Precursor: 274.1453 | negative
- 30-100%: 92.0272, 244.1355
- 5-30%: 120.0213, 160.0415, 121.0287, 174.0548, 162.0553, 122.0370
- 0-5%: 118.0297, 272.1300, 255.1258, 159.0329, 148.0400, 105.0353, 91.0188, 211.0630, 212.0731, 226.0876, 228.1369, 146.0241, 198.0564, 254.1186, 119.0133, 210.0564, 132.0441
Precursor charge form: [M-H]-. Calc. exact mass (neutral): 275.1521. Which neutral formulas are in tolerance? C16H21NO3 (+1.6 ppm), C13H22FNO4 (-2.6 ppm), C9H18FN7O2 (+7.2 ppm); 9 CHNOPSFCl formulas within 10 ppm. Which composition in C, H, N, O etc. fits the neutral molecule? C16H21NO3. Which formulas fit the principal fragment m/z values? 244.1355 C15H18NO2-; 160.0415 C9H6NO2-; 121.0287 C7H5O2-; 120.0213 C7H4O2-; 92.0272 C6H4O-. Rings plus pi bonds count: 7. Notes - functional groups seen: amide; phenol; alcohol; benzene ring; piperidine. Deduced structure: O=C(c1ccc(O)c(CO)c1)N1CC2CCCC(C2)C1. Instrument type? Bruker timsTOF Pro 2. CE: 60 eV. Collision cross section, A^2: 171.4.
